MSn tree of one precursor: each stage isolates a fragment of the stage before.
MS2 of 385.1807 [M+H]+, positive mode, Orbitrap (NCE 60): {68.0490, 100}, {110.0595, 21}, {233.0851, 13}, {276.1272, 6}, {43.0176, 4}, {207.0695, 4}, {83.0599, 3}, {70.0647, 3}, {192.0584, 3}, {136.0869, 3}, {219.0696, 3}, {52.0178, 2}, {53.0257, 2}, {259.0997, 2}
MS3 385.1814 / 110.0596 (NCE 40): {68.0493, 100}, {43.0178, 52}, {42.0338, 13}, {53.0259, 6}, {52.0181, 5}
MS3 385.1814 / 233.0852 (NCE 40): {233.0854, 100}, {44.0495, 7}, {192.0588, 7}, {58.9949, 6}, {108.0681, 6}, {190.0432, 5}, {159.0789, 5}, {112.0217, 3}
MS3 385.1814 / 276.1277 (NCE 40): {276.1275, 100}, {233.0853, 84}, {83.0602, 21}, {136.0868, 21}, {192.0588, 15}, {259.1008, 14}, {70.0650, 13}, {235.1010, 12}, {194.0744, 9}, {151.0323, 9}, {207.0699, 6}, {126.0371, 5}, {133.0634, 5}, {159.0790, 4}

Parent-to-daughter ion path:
C19H25N6OS+, minus C13H17N5S gives C6H8NO+
C19H25N6OS+, minus C8H12N2O gives C11H13N4S+
C19H25N6OS+, minus C6H7NO gives C13H18N5S+
1. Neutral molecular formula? C19H24N6OS
2. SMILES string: C1CN(Cc2c(C)noc2C)CCN1c1ccc(-c2sc(C)nc2C)nn1
